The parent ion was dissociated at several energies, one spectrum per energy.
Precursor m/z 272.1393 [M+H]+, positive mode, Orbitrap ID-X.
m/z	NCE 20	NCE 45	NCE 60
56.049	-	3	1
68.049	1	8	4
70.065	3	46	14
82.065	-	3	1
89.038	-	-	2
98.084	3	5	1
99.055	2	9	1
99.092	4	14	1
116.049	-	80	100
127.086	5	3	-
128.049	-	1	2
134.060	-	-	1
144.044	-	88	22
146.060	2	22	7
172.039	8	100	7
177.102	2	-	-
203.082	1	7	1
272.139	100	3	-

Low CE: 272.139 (C15H18N3O2+) most intense. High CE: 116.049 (C8H6N+) most intense.
Question: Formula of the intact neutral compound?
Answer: C15H17N3O2
Question: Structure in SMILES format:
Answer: CN(C(=O)c1cc(=O)[nH]c2ccccc12)C1CCNC1
